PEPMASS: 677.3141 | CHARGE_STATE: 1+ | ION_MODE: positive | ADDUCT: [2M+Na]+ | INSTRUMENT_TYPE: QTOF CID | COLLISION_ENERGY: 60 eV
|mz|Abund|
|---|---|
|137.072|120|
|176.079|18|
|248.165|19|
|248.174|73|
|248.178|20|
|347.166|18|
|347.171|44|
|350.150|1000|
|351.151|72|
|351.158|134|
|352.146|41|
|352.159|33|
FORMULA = C15H25N3O3S
SMILES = CCn1nc(C)cc1C(=O)N(C)C1CCCCC1S(C)(=O)=O
